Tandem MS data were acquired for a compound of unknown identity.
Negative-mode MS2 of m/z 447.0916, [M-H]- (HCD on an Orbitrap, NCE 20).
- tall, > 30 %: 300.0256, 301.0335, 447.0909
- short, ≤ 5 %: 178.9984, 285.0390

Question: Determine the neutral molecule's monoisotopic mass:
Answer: 448.1006
Question: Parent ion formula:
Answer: C21H19O11-
Question: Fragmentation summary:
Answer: 301.0335 C15H9O7-, 300.0256 C15H8O7-
Question: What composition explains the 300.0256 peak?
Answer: C15H8O7-
Question: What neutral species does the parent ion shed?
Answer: C6H10O4 (an anhydro-deoxyhexose) to 301.0335
Question: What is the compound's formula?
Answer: C21H20O11
Question: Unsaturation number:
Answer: 12
Question: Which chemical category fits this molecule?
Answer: Phenylpropanoids and polyketides > Flavonoids > Flavonoid glycosides
Question: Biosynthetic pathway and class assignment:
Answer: Shikimates and Phenylpropanoids / Flavonoids / Flavonols
Question: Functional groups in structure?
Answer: phenol, alcohol, glycoside, benzene ring
Question: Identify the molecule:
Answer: quercitrin
Question: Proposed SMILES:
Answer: CC1OC(Oc2c(-c3ccc(O)c(O)c3)oc3cc(O)cc(O)c3c2=O)C(O)C(O)C1O
